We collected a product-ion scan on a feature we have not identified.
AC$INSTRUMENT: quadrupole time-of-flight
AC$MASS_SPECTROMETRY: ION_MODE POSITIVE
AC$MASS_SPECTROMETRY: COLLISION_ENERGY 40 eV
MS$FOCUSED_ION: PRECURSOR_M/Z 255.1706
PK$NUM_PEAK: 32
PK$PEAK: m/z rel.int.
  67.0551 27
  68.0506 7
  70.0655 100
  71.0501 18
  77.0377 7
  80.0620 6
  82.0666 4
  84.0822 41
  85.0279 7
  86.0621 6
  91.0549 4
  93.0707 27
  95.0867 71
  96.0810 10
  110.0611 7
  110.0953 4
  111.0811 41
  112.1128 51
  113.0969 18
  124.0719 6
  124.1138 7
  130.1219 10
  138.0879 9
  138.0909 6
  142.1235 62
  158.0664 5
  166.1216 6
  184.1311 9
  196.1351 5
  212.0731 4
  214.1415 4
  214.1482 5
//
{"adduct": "[M+H]+", "fragments": "142.1235 C8H16NO+, 95.0867 C7H11+, 70.0655 C4H8N+", "formula": "C13H22N2O3", "smiles": "CC(=O)N1CC(C(=O)N2CCCC2CCCO)C1"}
